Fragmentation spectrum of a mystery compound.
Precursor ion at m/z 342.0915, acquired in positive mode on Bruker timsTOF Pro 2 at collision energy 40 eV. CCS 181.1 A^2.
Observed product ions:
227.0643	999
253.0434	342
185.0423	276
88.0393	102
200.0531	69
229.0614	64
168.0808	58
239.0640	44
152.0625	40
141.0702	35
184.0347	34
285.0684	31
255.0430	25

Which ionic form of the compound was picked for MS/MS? [M+H]+. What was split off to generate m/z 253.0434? C3H7NO2. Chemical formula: C17H15N3O3S. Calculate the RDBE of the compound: 12. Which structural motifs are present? amide; methoxy; carbamate; benzene ring; thiazole. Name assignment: methyl N-({[4-(naphthalen-2-yl)-1,3-thiazol-2-yl]carbamoyl}methyl)carbamate. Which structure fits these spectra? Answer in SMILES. N(CC(=O)Nc1nc(-c2ccc3ccccc3c2)cs1)C(=O)OC.
